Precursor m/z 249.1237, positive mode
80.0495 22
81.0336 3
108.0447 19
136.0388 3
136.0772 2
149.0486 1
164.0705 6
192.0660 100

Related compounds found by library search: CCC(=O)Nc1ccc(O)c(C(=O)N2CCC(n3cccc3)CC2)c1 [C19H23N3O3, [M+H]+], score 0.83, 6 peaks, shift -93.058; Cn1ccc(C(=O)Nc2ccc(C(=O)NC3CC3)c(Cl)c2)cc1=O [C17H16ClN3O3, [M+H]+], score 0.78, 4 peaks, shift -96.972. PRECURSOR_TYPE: [M+H]+. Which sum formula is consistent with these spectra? C13H16N2O3. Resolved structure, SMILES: CCC(=O)Nc1ccc(O)c(C(=O)NC2CC2)c1. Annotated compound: N-cyclopropyl-2-hydroxy-5-propanamidobenzamide. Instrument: Bruker timsTOF Pro 2. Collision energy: 20/40/60 eV combined. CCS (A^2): 158.7.
